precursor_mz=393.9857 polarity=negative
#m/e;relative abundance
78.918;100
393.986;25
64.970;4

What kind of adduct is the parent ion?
[M-H]-
Elemental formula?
C15H14BrN3O3S
Peak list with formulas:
78.918 Br-; 64.970 HO2S-
Assigned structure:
Cn1nccc1-c1ccc(CNS(=O)(=O)c2ccccc2Br)o1
Instrument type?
Orbitrap ID-X
Energy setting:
NCE 20
